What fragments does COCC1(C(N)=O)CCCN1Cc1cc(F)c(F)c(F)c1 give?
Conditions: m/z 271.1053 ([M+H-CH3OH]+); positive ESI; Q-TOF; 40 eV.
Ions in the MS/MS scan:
Large	145.0259 [C7H4F3+]
Medium	68.0482 [C4H6N+]	82.0654 [C5H8N+]	125.0157	125.0201 [C7H3F2+]
